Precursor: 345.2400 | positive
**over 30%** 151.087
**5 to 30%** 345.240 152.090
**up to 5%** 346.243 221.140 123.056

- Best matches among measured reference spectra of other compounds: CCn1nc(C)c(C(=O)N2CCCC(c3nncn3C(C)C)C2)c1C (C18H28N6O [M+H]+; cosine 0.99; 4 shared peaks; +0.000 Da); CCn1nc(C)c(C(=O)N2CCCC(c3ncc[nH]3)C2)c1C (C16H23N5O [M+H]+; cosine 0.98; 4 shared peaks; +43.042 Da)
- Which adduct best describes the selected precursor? [M+H]+
- Which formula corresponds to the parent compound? C18H28N6O
- Give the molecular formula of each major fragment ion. 221.140 C11H17N4O+, 151.087 C8H11N2O+
- What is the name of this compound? 1-(1-ethyl-3,5-dimethyl-1H-pyrazole-4-carbonyl)-4-[4-(propan-2-yl)-4H-1,2,4-triazol-3-yl]piperidine
- Structure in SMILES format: CCn1nc(C)c(C(=O)N2CCC(c3nncn3C(C)C)CC2)c1C
- Instrument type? Bruker timsTOF Pro 2
- Which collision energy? 20 eV
- CCS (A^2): 185.2
